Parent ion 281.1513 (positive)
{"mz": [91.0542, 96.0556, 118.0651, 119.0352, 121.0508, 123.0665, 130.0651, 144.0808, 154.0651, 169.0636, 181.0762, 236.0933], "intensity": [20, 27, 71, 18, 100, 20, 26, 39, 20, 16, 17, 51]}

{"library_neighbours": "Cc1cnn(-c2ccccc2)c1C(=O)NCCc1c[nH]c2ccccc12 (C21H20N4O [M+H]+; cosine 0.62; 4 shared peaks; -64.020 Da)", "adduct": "[M+H]+", "candidate_formulas": "C12H25O5P (+0.2 ppm), C15H16N6 (+1.4 ppm), C7H17F5N6 (+1.9 ppm); 10 CHNOPSFCl formulas within 5 ppm", "formula": "C15H16N6", "precursor_ion": "C15H17N6+", "diagnostic_ions": "91.0542 = benzyl/tropylium", "groups": "primary amine, aniline nitrogen, benzene ring, pyrazole, pyrimidine", "smiles": "NCCC1CN(c2ncnc3[nH]ncc23)c2ccccc21", "instrument": "Orbitrap ID-X", "collision_energy": "NCE 60%"}
